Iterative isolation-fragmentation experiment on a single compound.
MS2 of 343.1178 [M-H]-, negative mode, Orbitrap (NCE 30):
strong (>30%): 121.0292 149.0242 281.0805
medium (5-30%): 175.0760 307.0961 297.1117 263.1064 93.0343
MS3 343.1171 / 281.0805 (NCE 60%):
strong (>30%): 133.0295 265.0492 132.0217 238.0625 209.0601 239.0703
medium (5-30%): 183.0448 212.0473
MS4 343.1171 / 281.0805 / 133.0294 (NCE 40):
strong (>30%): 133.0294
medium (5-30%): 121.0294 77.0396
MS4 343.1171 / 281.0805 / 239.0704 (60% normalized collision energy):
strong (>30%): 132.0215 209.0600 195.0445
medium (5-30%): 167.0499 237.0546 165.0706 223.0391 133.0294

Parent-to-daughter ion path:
C19H19O6-, minus C2H6O2 gives C17H13O4-, minus C9H8O2 gives C8H5O2-
C19H19O6-, minus C2H6O2 gives C17H13O4-, minus C2H2O gives C15H11O3-
1. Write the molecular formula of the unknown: C19H20O6
2. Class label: Tetralins
3. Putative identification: Elmycin A
4. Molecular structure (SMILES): c1cc(O)c2c(c1)C(=O)C1C3=C(CC(C)CC3=O)CC(O)C1(O)C2O
